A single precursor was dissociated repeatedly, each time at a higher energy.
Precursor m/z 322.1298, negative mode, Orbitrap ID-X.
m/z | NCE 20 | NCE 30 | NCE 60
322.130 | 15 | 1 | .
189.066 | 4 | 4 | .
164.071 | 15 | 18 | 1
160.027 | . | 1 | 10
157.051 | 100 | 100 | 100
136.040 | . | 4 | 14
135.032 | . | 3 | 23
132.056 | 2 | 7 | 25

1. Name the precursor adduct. [M-H]-
2. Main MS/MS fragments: 157.051 C8H5N4-; 132.056 C7H6N3-
3. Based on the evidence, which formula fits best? C17H17N5O2
4. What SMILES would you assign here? CCOc1cc(C2N=C(N)Nc3nc4ccccc4n32)ccc1O
